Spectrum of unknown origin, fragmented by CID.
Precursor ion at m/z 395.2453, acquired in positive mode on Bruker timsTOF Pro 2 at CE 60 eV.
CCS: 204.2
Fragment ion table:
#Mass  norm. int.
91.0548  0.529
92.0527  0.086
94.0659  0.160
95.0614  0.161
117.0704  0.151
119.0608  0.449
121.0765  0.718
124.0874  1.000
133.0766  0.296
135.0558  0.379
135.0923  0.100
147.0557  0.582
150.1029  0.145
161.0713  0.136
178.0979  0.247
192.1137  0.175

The [M+H]+ assignment implies a neutral mass of 395.2453 - 1.0073 = 394.2380 Da.
The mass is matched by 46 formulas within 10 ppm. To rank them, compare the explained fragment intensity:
C20H31FN4O3 0.0 ppm, 95%
C23H30N4O2 +2.9 ppm, 95%
C20H34N4O2S -5.6 ppm, 95%
Tie-break: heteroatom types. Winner C23H30N4O2 (+2.9 ppm, RDBE 11); runner-up C20H31FN4O3 needs more element kinds.
Assign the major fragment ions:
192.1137 C10H14N3O+, loss of C13H17NO
178.0979 C9H12N3O+, loss of C14H19NO
147.0557 C8H7N2O+, loss of C15H24N2O
135.0558 C7H7N2O+, loss of C16H24N2O
133.0766 C8H9N2+, loss of C15H22N2O2
124.0874 C6H10N3+, loss of C17H21NO2
121.0765 C7H9N2+, loss of C16H22N2O2
119.0608 C7H7N2+, loss of C16H24N2O2
91.0548 C7H7+, loss of C16H24N4O2; benzyl/tropylium
Each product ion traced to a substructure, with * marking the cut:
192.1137 *C1CCC(=O)N(C)C1c1cnn(C)c1
124.0874 *C(c1cnn(C)c1)N(*)C
91.0548 *Cc1ccccc1
Match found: C23H30N4O2 / CN1C(=O)CCC(C(=O)N2CCC(Cc3ccccc3)CC2)C1c1cnn(C)c1
